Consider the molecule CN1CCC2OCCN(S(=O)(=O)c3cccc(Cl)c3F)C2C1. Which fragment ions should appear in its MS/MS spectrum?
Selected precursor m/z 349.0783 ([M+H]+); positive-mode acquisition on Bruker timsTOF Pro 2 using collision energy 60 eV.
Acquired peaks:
n;mass/charge;RA;Ion
1;80.050;8;
2;82.066;31;C5H8N+
3;83.074;10;C5H9N+
4;84.082;9;C5H10N+
5;94.065;10;C6H8N+
6;96.082;22;C6H10N+
7;98.062;6;C5H8NO+
8;98.097;17;C6H12N+
9;99.000;5;
10;108.984;20;C6H2Cl+
11;109.076;7;C6H9N2+
12;110.099;5;C7H12N+
13;111.092;7;C6H11N2+
14;112.076;9;C6H10NO+
15;125.107;10;C7H13N2+
16;128.991;100;C6H3ClF+
17;155.118;5;C8H15N2O+
18;156.997;47;
19;192.953;22;C6H3ClFO2S+
CCS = 177.2
